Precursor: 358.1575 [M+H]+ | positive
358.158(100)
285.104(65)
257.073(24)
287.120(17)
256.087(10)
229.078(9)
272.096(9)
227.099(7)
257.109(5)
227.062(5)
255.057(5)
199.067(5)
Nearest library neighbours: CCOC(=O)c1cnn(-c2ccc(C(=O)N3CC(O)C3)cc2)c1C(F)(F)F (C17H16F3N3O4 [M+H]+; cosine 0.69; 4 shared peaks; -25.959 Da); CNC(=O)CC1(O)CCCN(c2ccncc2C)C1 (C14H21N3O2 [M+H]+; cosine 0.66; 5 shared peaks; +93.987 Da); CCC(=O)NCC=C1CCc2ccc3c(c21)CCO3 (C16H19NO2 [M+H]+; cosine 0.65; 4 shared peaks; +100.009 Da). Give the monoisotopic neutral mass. 357.1489. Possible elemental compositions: C19H20FN3O3 (+3.8 ppm), C14H26F3N3S2 (-5.0 ppm), C14H29ClNO5P (+8.5 ppm); 68 CHNOPSFCl formulas within 10 ppm. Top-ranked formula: C19H20FN3O3. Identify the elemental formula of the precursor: C19H21FN3O3+. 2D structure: CCn1c(-c2ccc(OCC(=O)NC)c(OC)c2)nc2cc(F)ccc21. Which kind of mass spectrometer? Bruker timsTOF Pro 2. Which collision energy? stepped 20/40/60 eV. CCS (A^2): 190.8.
